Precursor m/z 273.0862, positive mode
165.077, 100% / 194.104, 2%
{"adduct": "[M+H]+", "candidate_formulas": "C9H13ClN6O2 (+0.3 ppm), C8H13N6O3P (+0.9 ppm), C15H13FN2S (+2.1 ppm), C14H12N2O4 (-2.9 ppm), C6H14ClFN6O3 (-3.9 ppm); 15 CHNOPSFCl formulas within 5 ppm", "formula": "C9H13ClN6O2", "groups": "urea; pyrimidine", "name": "Nimustine", "smiles": "Cc1ncc(CNC(=O)N(CCCl)N=O)c(N)n1", "instrument": "Orbitrap ID-X", "collision_energy": "NCE 15"}
